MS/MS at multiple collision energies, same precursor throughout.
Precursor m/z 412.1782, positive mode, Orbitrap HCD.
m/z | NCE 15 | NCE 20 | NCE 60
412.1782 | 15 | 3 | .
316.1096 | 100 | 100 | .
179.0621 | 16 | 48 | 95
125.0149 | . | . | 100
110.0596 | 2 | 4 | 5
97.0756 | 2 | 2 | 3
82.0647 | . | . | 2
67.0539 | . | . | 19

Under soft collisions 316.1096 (C18H19ClNO2+) leads; under hard collisions 125.0149 (C7H6Cl+) leads.
1. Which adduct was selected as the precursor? [M+H]+
2. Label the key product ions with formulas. 316.1096 C18H19ClNO2+; 179.0621 C11H12Cl+; 125.0149 C7H6Cl+; 67.0539 C5H7+
3. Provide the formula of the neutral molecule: C23H26ClN3O2
4. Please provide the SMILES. Cc1cc(C)n(C(CNC(=O)C2(c3ccc(Cl)cc3)CCCC2)c2ccco2)n1
